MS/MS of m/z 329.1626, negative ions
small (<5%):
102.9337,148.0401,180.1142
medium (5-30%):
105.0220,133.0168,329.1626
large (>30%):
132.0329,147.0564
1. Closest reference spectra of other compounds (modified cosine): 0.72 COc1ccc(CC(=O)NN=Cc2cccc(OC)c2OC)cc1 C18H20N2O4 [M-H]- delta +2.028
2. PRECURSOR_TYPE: [M-H]-
3. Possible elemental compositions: C10H28ClN6O2P (-0.3 ppm), C17H22N4O3 (+2.1 ppm), C15H27N2O4P (-2.9 ppm), C16H27ClN2O3 (-3.5 ppm); 19 CHNOPSFCl formulas within 5 ppm
4. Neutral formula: C17H22N4O3
5. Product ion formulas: 148.0401 C8H6NO2-; 147.0564 C8H7N2O-; 132.0329 C7H4N2O-
6. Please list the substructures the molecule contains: amide, methoxy, benzene ring, pyrazole
7. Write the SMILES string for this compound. COc1cccc(C=NNC(=O)CCc2c(C)n[nH]c2C)c1OC
8. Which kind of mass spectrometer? Orbitrap ID-X, MSn scans merged into one pseudo-MS2
9. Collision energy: stepped or merged NCE 20/30/40/60
